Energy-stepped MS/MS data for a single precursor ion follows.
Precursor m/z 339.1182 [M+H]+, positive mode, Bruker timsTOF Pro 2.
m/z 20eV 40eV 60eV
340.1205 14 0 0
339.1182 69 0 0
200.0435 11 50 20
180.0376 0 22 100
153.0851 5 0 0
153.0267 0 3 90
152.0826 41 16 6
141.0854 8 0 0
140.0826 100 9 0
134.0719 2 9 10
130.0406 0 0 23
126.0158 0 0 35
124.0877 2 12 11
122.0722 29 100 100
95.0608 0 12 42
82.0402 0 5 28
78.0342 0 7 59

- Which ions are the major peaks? 200.0435 C8H5F3N3+; 152.0826 C7H10N3O+; 140.0826 C6H10N3O+; 82.0402 C3H4N3+; 78.0342 C5H4N+
- What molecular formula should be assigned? C14H13F3N6O
- Structure, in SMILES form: N#Cc1ccc(C(F)(F)F)nc1NCC1CCOC1c1ncn[nH]1
